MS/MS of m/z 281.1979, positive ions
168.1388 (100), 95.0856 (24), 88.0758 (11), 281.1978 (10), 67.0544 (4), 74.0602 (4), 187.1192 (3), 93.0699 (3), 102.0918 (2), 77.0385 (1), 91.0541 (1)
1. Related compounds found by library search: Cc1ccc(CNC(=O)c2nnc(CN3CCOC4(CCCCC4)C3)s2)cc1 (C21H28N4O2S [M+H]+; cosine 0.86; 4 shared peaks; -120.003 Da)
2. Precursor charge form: [M+H]+
3. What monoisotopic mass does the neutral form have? 280.1899
4. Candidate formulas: C11H25FN4O3 (-1.6 ppm), C14H24N4O2 (+2.5 ppm), C12H29N2O3P (-3.4 ppm), C13H28O6 (+7.3 ppm), C11H28N4O2S (-9.5 ppm); 7 CHNOPSFCl formulas within 10 ppm
5. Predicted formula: C14H24N4O2
6. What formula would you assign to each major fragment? 187.1192 C7H15N4O2+, 168.1388 C10H18NO+, 95.0856 C7H11+, 88.0758 C4H10NO+, 74.0602 C3H8NO+, 67.0544 C5H7+
7. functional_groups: alcohol, tertiary amine
8. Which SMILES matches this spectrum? CN(C)c1noc(CN(CCO)C2CC3CCC2C3)n1
9. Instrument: Bruker timsTOF Pro 2
10. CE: 20/40/60 eV combined
11. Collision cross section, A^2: 166.5
